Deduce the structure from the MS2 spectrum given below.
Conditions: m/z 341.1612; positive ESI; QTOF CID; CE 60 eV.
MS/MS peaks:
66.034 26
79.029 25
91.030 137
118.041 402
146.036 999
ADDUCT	[M+H]+
NEUTRAL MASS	340.1535
PRECURSOR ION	C18H21N4O3+
FRAGMENTS	146.036 C7H4N3O+; 118.041 C6H4N3+
FORMULA	C18H20N4O3
RDBE	11
GROUPS	amide; methoxy; benzene ring; pyrazole; pyrimidine
SMILES	COc1cc(CCN(C)C(=O)c2cnn3cccnc23)ccc1OC
NAME	N-[2-(3,4-dimethoxyphenyl)ethyl]-N-methylpyrazolo[1,5-a]pyrimidine-3-carboxamide
